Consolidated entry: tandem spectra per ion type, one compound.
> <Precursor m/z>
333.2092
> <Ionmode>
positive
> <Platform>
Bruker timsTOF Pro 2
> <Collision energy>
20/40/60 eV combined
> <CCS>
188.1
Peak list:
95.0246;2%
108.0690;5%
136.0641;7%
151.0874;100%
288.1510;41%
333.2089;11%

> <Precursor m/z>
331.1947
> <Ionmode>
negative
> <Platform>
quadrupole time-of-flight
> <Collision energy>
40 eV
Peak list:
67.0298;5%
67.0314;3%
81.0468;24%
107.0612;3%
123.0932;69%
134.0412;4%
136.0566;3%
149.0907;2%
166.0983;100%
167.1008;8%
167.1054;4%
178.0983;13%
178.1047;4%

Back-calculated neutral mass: 332.2019 from 333.2092 as [M+H]+; 332.2020 from 331.1947 as [M-H]-.
1. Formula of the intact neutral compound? C18H25FN4O
2. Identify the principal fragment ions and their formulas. from the [M+H]+ precursor, 288.1510 C16H19FN3O+, 151.0874 C8H11N2O+, 136.0641 C7H8N2O+
3. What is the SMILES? CN(C)C(CNC(=O)c1cc(C(C)(C)C)n[nH]1)c1cccc(F)c1
4. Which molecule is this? 3-tert-butyl-N-[2-(dimethylamino)-2-(3-fluorophenyl)ethyl]-1H-pyrazole-5-carboxamide
